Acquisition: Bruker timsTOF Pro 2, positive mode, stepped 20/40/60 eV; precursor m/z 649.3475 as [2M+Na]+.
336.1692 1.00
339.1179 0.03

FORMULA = C18H23N3O2
